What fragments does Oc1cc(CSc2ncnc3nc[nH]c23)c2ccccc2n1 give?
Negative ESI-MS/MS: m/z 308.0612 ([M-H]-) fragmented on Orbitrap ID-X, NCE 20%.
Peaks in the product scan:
308.060/100,
150.000/19,
274.072/18
